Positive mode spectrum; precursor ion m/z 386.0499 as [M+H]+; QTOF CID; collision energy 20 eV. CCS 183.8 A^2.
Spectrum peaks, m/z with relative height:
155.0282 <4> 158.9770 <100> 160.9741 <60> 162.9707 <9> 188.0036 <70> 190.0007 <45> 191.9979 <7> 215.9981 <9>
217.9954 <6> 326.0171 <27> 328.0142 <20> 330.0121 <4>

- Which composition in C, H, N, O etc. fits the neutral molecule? C16H17Cl2N3O2S
- MS2 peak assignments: 326.0171 C15H14Cl2NOS+, 188.0036 C8H8Cl2N+, 158.9770 C7H5Cl2+
- Substructures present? amide; urea; benzene ring; thiophene; aryl chloride
- Chemical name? 3-(carbamoylamino)-N-[(3,4-dichlorophenyl)methyl]-N-methyl-3-(thiophen-2-yl)propanamide
- Which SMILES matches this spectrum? CN(Cc1ccc(Cl)c(Cl)c1)C(=O)CC(NC(N)=O)c1cccs1
